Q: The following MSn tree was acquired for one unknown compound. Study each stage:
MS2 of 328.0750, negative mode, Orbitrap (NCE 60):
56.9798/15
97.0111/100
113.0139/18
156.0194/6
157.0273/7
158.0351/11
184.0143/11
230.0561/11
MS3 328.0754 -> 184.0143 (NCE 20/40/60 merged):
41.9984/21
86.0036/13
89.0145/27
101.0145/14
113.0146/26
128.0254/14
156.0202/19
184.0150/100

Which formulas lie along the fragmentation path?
C16H14N3O3S- -(C7H12OS)-> C9H2N3O2-
Adduct	[M-H]-
Formula	C16H15N3O3S
Smiles	c1c(NC(=O)c2cc(C)cs2)ccn2ncc(C(=O)OCC)c12
